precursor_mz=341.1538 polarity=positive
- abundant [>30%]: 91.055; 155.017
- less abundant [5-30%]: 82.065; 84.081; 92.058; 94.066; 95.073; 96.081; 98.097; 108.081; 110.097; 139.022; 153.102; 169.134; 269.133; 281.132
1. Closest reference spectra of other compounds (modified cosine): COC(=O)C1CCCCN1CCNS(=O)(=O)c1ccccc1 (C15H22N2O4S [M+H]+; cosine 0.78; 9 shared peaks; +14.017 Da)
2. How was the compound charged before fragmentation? [M+H]+
3. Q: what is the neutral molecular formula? C16H24N2O4S
4. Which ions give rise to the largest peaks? 155.017 C7H7O2S+; 96.081 C6H10N+; 91.055 C7H7+
5. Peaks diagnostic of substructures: 84.081 = tetrahydropyridinium (piperidine type)
6. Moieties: amide, methoxy, sulfonamide, benzene ring, piperidine
7. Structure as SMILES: COCC(=O)N1CCCC(CNS(=O)(=O)c2ccc(C)cc2)C1
8. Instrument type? Bruker timsTOF Pro 2
9. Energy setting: 40 eV
10. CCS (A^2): 177.2
